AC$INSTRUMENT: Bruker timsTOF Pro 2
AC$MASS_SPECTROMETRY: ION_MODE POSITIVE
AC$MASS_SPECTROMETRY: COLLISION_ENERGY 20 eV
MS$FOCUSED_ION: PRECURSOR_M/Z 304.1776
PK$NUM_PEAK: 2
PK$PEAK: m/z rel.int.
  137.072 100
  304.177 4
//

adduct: [M+H]+
neutral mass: 303.1695
precursor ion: C15H22N5O2+
fragments: 137.072 C7H9N2O+
formula: C15H21N5O2
rdbe: 8
groups: amide, pyrazole
smiles: CCc1nn(C)cc1C(=O)NC1CCCC1Oc1cn[nH]c1
